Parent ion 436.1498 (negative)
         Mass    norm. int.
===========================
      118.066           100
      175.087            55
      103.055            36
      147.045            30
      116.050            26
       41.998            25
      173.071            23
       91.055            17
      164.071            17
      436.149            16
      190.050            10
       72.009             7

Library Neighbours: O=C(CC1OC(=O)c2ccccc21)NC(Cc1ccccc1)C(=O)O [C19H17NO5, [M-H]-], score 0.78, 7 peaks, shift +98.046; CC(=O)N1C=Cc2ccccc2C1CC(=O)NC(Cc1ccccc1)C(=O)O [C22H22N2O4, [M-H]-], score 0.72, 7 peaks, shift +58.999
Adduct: [M-H]-
Neutral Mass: 437.1587
Formula: C23H23N3O6
Fragments: 175.087 C10H11N2O-; 118.066 C8H8N-; 103.055 C8H7-
Diagnostic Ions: 41.998 = cyanate
Rdbe: 14
Groups: carboxylic acid; amide; methoxy; benzene ring
Smiles: COc1ccc(-c2ccc(=O)n(CC(=O)NC(Cc3ccccc3)C(=O)O)n2)cc1OC
Instrument: Orbitrap ID-X, MSn scans merged into one pseudo-MS2
Collision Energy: merged NCE 20/30/40/60
